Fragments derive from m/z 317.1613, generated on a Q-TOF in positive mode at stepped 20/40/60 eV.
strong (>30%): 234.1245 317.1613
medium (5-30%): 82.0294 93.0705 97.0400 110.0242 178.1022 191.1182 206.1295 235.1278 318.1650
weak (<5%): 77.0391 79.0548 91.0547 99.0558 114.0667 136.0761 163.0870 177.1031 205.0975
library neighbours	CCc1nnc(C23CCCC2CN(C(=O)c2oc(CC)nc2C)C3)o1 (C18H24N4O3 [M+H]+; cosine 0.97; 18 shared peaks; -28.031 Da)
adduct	[M+H]+
candidate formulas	C16H20N4O3 (+1.5 ppm), C10H26Cl2N6O (-1.6 ppm), C13H27ClF2N2S (-3.6 ppm), C8H25ClN8OS (-6.4 ppm); 36 CHNOPSFCl formulas within 10 ppm
formula	C16H20N4O3
fragments	234.1245 C12H16N3O2+; 206.1295 C11H16N3O+; 110.0242 C5H4NO2+; 93.0705 C7H9+; 82.0294 C4H4NO+
smiles	C(=O)(c1ocnc1C)N1CC2CCCC2(c2nnc(CC)o2)C1
